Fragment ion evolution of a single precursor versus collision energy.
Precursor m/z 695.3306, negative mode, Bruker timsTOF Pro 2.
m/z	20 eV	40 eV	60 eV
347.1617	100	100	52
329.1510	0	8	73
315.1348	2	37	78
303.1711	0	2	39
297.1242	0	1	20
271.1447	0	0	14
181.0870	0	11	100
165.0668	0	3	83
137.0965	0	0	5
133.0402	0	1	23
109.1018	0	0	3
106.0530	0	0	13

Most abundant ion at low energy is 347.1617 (C18H23N2O5-); at high energy it is 181.0870 (C10H13O3-).
1. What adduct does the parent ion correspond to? [2M-H]-
2. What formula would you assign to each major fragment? 347.1617 C18H23N2O5-; 329.1510 C18H21N2O4-; 315.1348 C17H19N2O4-; 303.1711 C17H23N2O3-; 297.1242 C17H17N2O3-; 271.1447 C16H19N2O2-; 181.0870 C10H13O3-; 165.0668 C8H9N2O2-
3. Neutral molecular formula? C18H24N2O5
4. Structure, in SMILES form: COC(=O)Nc1ccc(NC(=O)CC2(C(=O)O)CCCCCC2)cc1
5. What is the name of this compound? 1-[({4-[(methoxycarbonyl)amino]phenyl}carbamoyl)methyl]cycloheptane-1-carboxylic acid
